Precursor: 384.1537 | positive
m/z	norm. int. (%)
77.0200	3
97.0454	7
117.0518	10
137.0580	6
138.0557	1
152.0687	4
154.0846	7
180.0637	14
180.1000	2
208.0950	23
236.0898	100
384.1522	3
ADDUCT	[M+H]+
CANDIDATE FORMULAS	C18H20F3N3O3 (+2.0 ppm), C12H22F5N3O5 (-4.0 ppm), C12H21F3N7O2P (+4.6 ppm), C9H24ClF2N7O5 (-8.2 ppm); 100 CHNOPSFCl formulas within 10 ppm
FORMULA	C18H20F3N3O3
SMILES	COc1ccc(-c2noc(CCC(=O)N3CCCC(C(F)(F)F)C3)n2)cc1
INSTRUMENT	Bruker timsTOF Pro 2
COLLISION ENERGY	20/40/60 eV combined
CCS	187.2
